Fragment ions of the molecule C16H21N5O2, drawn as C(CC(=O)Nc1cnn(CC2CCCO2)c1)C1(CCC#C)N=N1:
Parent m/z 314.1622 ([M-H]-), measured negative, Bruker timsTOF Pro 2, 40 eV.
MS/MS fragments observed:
93.048	152	C5H5N2-
119.062	572	C7H7N2-
132.056	218
147.057	999	C8H7N2O-
164.084	145	C8H10N3O-
173.059	158
180.130	27
Ion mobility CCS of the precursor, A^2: 192.5
